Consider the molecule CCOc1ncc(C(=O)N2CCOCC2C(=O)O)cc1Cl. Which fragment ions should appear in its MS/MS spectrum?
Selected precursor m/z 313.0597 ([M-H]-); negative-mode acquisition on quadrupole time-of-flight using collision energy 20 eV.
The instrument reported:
peak_mz	Abund [%]	annotation
313.060	5	C13H14ClN2O5-
269.069	10	C12H14ClN2O3-
200.012	100
156.022	21	C7H7ClNO-
127.991	3	C5H3ClNO-
CCS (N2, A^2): 236.0
